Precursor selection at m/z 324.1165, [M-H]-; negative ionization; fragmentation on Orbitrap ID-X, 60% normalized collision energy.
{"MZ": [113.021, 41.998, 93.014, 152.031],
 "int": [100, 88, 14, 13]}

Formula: C15H17F2N3O3
Precursor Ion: C15H16F2N3O3-
Fragments: 152.031 C8H4F2N-; 113.021 C6H3F2-; 93.014 C6H2F-; 41.998 CNO-
Smiles: O=C(CNC(=O)c1ccc(F)c(F)c1)NC1CCCCNC1=O
